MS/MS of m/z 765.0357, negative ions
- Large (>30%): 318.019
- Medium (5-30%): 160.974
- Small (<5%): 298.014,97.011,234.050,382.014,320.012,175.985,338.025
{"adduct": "[2M-H]-", "formula": "C12H12F3N3O4S2", "groups": "carboxylic acid, sulfonamide, thiophene, pyrazole, trifluoromethyl", "smiles": "Cc1cc(S(=O)(=O)Nc2cc(C)n(CC(F)(F)F)n2)sc1C(=O)O", "name": "3-methyl-5-{[5-methyl-1-(2,2,2-trifluoroethyl)-1H-pyrazol-3-yl]sulfamoyl}thiophene-2-carboxylic acid", "instrument": "Bruker timsTOF Pro 2", "collision_energy": "60 eV", "ccs": "252.0"}
